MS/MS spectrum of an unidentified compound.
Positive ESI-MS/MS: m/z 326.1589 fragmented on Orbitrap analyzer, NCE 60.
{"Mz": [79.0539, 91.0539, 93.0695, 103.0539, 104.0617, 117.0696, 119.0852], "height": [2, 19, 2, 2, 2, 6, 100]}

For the [M+H]+ case the neutral comes to 326.1589 - 1.0073 = 325.1516 Da.
Formula: C15H18F3N5, +0.6 ppm, RDBE 8 (one of 14 candidates at 5 ppm).
Major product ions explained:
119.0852 C9H11+, loss of C6H8F3N5
117.0696 C9H9+, loss of C6H10F3N5
91.0539 C7H7+, loss of C8H12F3N5; benzyl/tropylium
Candidate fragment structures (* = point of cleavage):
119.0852 *Cc1c(C)cccc1C
117.0696 *Cc1c(C)cccc1C
Structure: Cc1cccc(C)c1Cn1nnc(C2(C(F)(F)F)CCCN2)n1 (C15H18F3N5).
